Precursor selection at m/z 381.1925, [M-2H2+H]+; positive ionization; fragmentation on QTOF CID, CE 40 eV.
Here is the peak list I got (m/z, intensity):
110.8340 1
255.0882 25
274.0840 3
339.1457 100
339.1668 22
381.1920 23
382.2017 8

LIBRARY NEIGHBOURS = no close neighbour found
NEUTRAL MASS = 384.2161
FORMULA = C21H28N4O3
RDBE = 10
GROUPS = urea, benzene ring, pyrazole
SMILES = CCCOc1ccc2c(c1)CCN(C(=O)Nc1ccnn1CC1CCOC1)C2
